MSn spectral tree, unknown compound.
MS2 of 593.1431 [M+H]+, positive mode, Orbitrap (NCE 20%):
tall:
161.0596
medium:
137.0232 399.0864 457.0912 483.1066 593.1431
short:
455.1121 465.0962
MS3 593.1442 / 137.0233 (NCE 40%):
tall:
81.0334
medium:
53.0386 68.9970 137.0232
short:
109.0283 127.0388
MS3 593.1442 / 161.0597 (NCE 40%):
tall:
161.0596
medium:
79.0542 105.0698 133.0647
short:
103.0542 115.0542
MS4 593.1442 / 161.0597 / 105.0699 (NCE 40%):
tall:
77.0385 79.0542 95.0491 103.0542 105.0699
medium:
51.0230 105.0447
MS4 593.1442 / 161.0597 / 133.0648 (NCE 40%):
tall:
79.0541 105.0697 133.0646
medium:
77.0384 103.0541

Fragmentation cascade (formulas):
C34H25O10+, minus C27H20O7 gives C7H5O3+
C34H25O10+, minus C24H16O8 gives C10H9O2+, minus C2O2 gives C8H9+
C34H25O10+, minus C24H16O8 gives C10H9O2+, minus CO gives C9H9O+
{"formula": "C34H24O10", "class": "Phenylpropanoids and polyketides / 2-arylbenzofuran flavonoids", "smiles": "CC12CC(c3ccc(O)cc3O1)C13OC1(c1ccc(O)cc1O)Oc1cc(-c4cc5ccc(O)cc5o4)cc(O)c1C3C2=O", "name": "Mulberrofuran q"}
